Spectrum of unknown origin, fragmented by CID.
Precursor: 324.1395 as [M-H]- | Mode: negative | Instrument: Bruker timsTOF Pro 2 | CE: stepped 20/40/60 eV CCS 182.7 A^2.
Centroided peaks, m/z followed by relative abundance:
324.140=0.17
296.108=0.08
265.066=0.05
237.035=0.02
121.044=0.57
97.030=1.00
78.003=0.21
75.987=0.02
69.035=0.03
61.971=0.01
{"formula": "C15H23N3O3S", "smiles": "CN(C)S(C)(=O)=NCc1ccc(NC(=O)C2(O)CCC2)cc1"}
